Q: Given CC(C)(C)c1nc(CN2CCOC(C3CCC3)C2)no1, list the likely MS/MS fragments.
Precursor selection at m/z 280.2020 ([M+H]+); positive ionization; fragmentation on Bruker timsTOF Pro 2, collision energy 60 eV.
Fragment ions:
large, over 30%	79.0545 [C6H7+],81.0700 [C6H9+],86.0603 [C4H8NO+],126.0924 [C7H12NO+]
medium, 5 to 30%	70.0652 [C4H8N+],72.0814 [C4H10N+],77.0389 [C6H5+],82.0651 [C5H8N+],96.0810 [C6H10N+],99.0688 [C5H9NO+],108.0820 [C7H10N+],124.0762 [C7H10NO+]
